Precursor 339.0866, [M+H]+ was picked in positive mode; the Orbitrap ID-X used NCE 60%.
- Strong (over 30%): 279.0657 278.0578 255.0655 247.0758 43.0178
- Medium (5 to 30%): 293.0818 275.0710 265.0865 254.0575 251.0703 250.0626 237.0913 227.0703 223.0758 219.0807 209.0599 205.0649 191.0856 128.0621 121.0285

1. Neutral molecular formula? C19H14O6
2. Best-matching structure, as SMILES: C1c2cc(O)c3c(c2C(=O)CC1(C)O)C(=O)c1cccc(O)c1C3=O
3. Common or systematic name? Rabelomycin
